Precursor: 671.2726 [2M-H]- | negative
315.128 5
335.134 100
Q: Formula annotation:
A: C16H18F2N4O2
Q: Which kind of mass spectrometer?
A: Bruker timsTOF Pro 2
Q: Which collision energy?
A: 20 eV
Q: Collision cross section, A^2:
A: 240.8
